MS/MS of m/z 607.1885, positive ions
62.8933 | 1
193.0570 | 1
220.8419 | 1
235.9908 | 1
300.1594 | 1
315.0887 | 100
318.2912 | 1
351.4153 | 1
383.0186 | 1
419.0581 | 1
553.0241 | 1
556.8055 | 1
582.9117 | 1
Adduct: [2M+Na]+
Formula: C13H16N4O2S
Fragments: 315.0887 C13H16N4NaO2S+
Instrument: Bruker timsTOF Pro 2
Collision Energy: 20/40/60 eV combined
Ccs: 225.2
